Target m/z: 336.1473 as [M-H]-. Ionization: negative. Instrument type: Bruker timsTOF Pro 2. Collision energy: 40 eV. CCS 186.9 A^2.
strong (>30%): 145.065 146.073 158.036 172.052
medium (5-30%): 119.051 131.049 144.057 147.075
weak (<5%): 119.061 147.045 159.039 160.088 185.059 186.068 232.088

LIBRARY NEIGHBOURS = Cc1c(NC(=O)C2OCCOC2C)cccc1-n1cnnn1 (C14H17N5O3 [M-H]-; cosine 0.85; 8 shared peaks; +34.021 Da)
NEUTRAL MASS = 337.1539
FORMULA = C18H19N5O2
PRECURSOR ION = C18H18N5O2-
FRAGMENTS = 145.065 C10H9O-; 144.057 C8H6N3-; 131.049 C9H7O-
GROUPS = amide; methoxy; benzene ring
SMILES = COc1ccccc1CCC(=O)Nc1ccc(C)c(-n2cnnn2)c1
NAME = 3-(2-methoxyphenyl)-N-[4-methyl-3-(1H-1,2,3,4-tetrazol-1-yl)phenyl]propanamide
